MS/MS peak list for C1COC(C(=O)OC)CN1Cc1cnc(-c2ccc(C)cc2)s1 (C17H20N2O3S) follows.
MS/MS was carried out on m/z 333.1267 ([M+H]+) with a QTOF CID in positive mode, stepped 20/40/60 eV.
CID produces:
176.054 ; intensité 1.00 <C10H10NS+> | 188.053 ; intensité 0.90 <C11H10NS+> | 333.126 ; intensité 0.86 <C17H21N2O3S+> | 158.082 ; intensité 0.54 <C7H12NO3+> | 98.060 ; intensité 0.31 <C5H8NO+> | 130.087 ; intensité 0.13 <C6H12NO2+> | 118.064 ; intensité 0.08 | 154.071 ; intensité 0.07 | 70.995 ; intensité 0.05 | 132.084 ; intensité 0.04 | 156.065 ; intensité 0.04 <C7H10NO3+> | 191.053 ; intensité 0.04 | 114.056 ; intensité 0.04 <C5H8NO2+> | 138.036 ; intensité 0.03 <C7H8NS+> | 135.027 ; intensité 0.03 | 189.063 ; intensité 0.03
Collision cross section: 179.4
